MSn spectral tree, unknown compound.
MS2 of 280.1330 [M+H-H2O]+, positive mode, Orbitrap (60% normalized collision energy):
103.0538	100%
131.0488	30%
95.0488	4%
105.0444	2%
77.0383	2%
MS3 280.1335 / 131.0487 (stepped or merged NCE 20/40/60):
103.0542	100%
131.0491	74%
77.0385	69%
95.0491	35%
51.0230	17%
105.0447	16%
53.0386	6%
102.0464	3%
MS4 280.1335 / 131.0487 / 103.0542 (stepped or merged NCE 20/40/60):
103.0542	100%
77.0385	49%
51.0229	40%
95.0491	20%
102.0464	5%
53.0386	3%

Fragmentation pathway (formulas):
C18H18NO2+, minus C9H11NO gives C9H7O+, minus CO gives C8H7+
{"formula": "C18H19NO3", "class": "Cinnamic acids and derivatives / Cinnamic acid amides", "smiles": "COc1ccc(C(O)CNC(=O)C=Cc2ccccc2)cc1", "name": "(-)-aegeline"}
